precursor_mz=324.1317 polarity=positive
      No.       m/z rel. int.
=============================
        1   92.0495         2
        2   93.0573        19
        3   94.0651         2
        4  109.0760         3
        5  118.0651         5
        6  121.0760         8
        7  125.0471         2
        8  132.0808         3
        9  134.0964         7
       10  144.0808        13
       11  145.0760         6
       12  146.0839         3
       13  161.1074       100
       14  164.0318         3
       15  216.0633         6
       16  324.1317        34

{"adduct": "[M+H]+", "formula": "C16H16F3N3O", "fragments": "161.1074 C10H13N2+; 144.0808 C10H10N+; 93.0573 C6H7N+", "groups": "pyridine, pyrrolidine, trifluoromethyl", "smiles": "Cc1cc(N2CCC(Oc3ccc(C(F)(F)F)cn3)C2)ccn1", "instrument": "Orbitrap ID-X, MSn scans merged into one pseudo-MS2", "collision_energy": "merged NCE 20/40/45/60"}
